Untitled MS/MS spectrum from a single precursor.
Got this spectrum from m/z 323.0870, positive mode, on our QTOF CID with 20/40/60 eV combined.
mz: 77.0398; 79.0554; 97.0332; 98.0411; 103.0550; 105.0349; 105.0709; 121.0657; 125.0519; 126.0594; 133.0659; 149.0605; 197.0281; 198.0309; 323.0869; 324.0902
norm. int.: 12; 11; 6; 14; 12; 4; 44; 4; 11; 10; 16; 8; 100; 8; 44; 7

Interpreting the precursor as [M+H]+ gives M = 323.0870 - 1.0073, i.e. 322.0797 Da.
Taking C15H15FN2O3S from the 88 candidates at 10 ppm (+3.0 ppm error, RDBE 9).
Identify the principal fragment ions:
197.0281 C9H9O3S+, loss of C6H7FN2
125.0519 C6H6FN2+, loss of C9H10O3S
98.0411 C5H5FN+, loss of C10H11NO3S
Which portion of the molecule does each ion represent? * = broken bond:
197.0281 *S(=O)(=O)c1cccc2c1OC(C)C2
125.0519 *N(C)c1ccc(F)cn1
98.0411 *c1ccc(F)cn1
Final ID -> CC1Cc2cccc(S(=O)(=O)N(C)c3ccc(F)cn3)c2O1 | C15H15FN2O3S
